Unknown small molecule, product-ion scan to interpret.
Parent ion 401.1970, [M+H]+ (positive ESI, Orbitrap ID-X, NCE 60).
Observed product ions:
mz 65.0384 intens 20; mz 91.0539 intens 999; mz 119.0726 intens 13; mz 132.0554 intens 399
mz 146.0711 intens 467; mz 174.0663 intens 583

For [M+H]+ the neutral molecule weighs 401.1970 - 1.0073 = 400.1897.
Formula: C24H24N4O2, -0.5 ppm, RDBE 15 (one of 48 candidates at 5 ppm).
Fragment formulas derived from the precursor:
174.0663 C9H8N3O+, loss of C15H17NO
146.0711 C8H8N3+, loss of C16H17NO2
132.0554 C7H6N3+, loss of C17H19NO2
91.0539 C7H7+, loss of C17H18N4O2; benzyl/tropylium
Fragmentation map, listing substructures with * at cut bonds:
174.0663 *C(=O)CCc1nc2ncccc2[nH]1
146.0711 *CCc1nc2ncccc2[nH]1
132.0554 *Cc1nc2ncccc2[nH]1
91.0539 *Cc1ccccc1
Best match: O=C(CCc1nc2ncccc2[nH]1)N(Cc1ccccc1)CC(O)c1ccccc1 [C24H24N4O2]
